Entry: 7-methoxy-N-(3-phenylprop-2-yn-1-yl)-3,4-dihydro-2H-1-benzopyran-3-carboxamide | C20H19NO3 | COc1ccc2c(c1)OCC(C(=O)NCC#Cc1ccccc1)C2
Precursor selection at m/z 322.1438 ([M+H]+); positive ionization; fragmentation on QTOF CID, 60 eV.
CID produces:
77.0388 Th, 323 (C6H5+); 79.0545 Th, 288 (C6H7+); 89.0388 Th, 99 (C7H5+); 91.0545 Th, 143 (C7H7+); 103.0544 Th, 461 (C8H7+); 105.0702 Th, 561 (C8H9+); 107.0493 Th, 94 (C7H7O+); 109.0649 Th, 231 (C7H9O+); 115.0544 Th, 613 (C9H7+); 120.0575 Th, 169 (C8H8O+); 131.0491 Th, 66 (C9H7O+); 133.0648 Th, 74 (C9H9O+); 135.0809 Th, 719 (C9H11O+); 137.0602 Th, 999 (C8H9O2+); 148.0520 Th, 73 (C9H8O2+); 163.0757 Th, 501 (C10H11O2+)
Collision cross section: 179.8
